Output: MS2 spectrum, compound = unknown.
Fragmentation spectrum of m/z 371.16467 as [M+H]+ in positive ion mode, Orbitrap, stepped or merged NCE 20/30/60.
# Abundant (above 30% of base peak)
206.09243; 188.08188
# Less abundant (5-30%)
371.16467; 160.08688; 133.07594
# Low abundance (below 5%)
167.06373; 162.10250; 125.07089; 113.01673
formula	C18H22N6OS
smiles	Cc1cc(C)n2nc(C)c(C(=O)NC3CCN(c4nccs4)CC3)c2n1
